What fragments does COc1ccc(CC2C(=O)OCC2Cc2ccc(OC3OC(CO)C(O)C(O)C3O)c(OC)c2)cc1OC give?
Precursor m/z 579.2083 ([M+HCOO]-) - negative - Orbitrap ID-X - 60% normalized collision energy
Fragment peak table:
- s [> 30 %]: 44.9976 [CHO2-],83.0132 [C4H3O2-],136.0522
